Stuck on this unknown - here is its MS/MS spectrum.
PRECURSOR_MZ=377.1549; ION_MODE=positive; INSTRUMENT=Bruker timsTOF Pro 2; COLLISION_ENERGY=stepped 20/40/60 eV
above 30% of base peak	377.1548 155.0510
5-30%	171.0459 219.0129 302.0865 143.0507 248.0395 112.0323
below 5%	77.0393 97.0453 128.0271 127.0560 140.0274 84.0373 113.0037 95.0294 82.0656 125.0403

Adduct [M+H]+ -> M = 377.1549 - 1.0073 = 376.1476 Da
Within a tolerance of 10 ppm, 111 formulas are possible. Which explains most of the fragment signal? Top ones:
C15H23F2N4O3P +0.1 ppm, 100%
C16H23ClF2N4O2 -0.4 ppm, 100%
C17H21FN6OS -1.4 ppm, 100%
C14H19F3N6O3 +1.5 ppm, 100%
C16H25FN2O5S +2.1 ppm, 100%
Both C16H25FN2O5S and C14H19F3N6O3 account for the product ions equally. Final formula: C16H25FN2O5S (+2.1 ppm, RDBE 5).
Identify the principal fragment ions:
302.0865 C13H17FNO4S+, loss of C3H9NO
248.0395 C9H11FNO4S+, loss of C7H15NO
219.0129 C8H8FO4S+, loss of C8H18N2O
155.0510 C8H8FO2+, loss of C8H18N2O3S
143.0507 C7H8FO2+, loss of C9H18N2O3S
112.0323 C6H5FO+, loss of C10H21N2O4S
97.0453 C6H6F+, loss of C10H20N2O5S
Assigned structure c1c(OC)c(OC)cc(F)c1S(=O)(=O)N1CCC(N(C)CCO)CC1; molecular formula C16H25FN2O5S.
